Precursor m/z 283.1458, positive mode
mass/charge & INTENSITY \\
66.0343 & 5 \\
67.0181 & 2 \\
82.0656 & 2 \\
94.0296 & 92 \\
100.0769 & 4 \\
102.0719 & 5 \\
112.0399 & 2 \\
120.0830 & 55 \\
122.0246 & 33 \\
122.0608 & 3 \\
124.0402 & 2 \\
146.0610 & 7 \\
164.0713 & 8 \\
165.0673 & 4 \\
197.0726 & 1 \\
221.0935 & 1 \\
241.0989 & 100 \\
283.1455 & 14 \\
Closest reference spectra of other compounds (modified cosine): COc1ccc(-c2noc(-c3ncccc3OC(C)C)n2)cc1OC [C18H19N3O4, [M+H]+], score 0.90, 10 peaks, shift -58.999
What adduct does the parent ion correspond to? [M+H]+
Neutral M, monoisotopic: 282.1380
Formulas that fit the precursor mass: C16H23ClO2 (-0.5 ppm), C14H19FN2O3 (+2.0 ppm), C9H22N4O4S (+8.3 ppm); 24 CHNOPSFCl formulas within 10 ppm
State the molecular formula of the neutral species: C14H19FN2O3
Proposed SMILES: CC(C)Oc1cccnc1C(=O)N1CCOC(CF)C1
Instrument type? Bruker timsTOF Pro 2
CE: stepped 20/40/60 eV
Collision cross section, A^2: 161.2
